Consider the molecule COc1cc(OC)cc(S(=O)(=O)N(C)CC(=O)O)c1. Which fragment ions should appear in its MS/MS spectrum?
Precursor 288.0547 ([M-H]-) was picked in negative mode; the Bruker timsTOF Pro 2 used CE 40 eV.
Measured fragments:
63.9629  7 "O2S-" | 122.0376  100 "C7H6O2-" | 137.0612  97 "C8H9O2-" | 138.0324  5 | 153.0562  9 | 201.0229  34 "C8H9O4S-"
Collision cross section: 163.3
